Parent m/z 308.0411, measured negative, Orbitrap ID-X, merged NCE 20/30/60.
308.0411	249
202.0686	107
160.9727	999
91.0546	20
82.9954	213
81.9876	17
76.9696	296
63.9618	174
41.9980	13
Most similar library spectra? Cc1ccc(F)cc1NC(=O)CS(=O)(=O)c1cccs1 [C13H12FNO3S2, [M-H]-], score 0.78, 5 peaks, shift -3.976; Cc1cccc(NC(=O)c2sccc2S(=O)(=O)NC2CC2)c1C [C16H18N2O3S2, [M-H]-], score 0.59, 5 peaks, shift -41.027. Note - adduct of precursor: [M-H]-. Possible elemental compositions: C16H14Cl2FN (-1.2 ppm), C14H15NO3S2 (-3.1 ppm), C14H12FNO4S (+4.1 ppm); 32 CHNOPSFCl formulas within 5 ppm. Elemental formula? C14H15NO3S2. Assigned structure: O=C(CS(=O)(=O)c1cccs1)NCCc1ccccc1.
